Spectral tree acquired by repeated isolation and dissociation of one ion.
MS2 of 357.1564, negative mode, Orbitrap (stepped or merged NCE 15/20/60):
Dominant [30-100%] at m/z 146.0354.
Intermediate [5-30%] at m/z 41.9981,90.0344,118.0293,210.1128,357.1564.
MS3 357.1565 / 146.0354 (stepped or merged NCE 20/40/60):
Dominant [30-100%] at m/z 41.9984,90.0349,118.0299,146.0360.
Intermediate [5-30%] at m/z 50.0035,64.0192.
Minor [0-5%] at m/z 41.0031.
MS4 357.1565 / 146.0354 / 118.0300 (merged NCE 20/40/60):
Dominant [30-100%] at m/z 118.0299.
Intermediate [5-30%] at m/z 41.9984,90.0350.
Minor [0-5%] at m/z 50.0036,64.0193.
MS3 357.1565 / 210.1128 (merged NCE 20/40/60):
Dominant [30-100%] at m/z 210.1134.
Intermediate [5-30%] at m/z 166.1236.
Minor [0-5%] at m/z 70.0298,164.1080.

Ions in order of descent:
C18H21N4O4-, minus C11H17NO3 gives C7H4N3O-, minus N2 gives C7H4NO-
C18H21N4O4-, minus C7H5N3O gives C11H16NO3-
Question: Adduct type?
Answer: [M-H]-
Question: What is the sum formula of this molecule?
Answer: C18H22N4O4
Question: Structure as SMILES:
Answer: O=C(O)CCC1CCCN(C(=O)CCn2nnc3ccccc3c2=O)C1
